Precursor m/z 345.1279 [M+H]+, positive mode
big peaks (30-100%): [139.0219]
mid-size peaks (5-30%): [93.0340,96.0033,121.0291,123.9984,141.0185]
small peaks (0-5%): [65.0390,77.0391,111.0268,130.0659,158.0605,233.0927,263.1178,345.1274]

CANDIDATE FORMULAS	C15H27ClF2S2 (-1.3 ppm), C9H21ClN6O6 (-1.4 ppm), C18H20N2O3S (+3.4 ppm), C16H22F2N2S2 (+4.0 ppm); 79 CHNOPSFCl formulas within 10 ppm
FORMULA	C18H20N2O3S
FRAGMENTS	139.0219 C7H7OS+, 123.9984 C6H4OS+, 121.0291 C7H5O2+, 96.0033 C5H4S+, 93.0340 C6H5O+
GROUPS	amide; phenol; benzene ring; piperazine; thiophene
SMILES	CCc1ccc(C(=O)N2CCN(C(=O)c3cccc(O)c3)CC2)s1
INSTRUMENT	Bruker timsTOF Pro 2
COLLISION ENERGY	20/40/60 eV combined
CCS	186.2
